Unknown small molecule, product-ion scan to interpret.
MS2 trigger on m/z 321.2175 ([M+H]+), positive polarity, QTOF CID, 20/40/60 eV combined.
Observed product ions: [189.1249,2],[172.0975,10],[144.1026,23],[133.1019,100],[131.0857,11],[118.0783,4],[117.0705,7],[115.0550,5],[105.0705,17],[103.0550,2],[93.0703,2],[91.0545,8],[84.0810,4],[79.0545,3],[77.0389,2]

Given [M+H]+, one obtains M = 321.2175 - 1.0073 = 320.2102 Da.
Tolerance 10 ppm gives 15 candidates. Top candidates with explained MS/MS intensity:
C18H28N2O3 +0.7 ppm, 93%
C16H25FN6 -7.0 ppm, 83%
C14H24N8O +9.1 ppm, 77%
With C18H28N2O3, the peak at m/z 144.1026 becomes C7H14NO2+; with C16H25FN6 it stays unassigned.
The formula C18H28N2O3 best accounts for the observed fragments, at +0.7 ppm and RDBE 6.
Observed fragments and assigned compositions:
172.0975 C8H14NO3+, loss of C10H15N
144.1026 C7H14NO2+, loss of C11H15NO
133.1019 C10H13+, loss of C8H16N2O3
131.0857 C10H11+, loss of C8H18N2O3
117.0705 C9H9+, loss of C9H20N2O3
105.0705 C8H9+, loss of C10H20N2O3
91.0545 C7H7+, loss of C11H22N2O3; benzyl/tropylium
Correct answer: COCC(=O)NC(C(=O)NC(C)c1cccc(C)c1C)C(C)C with formula C18H28N2O3
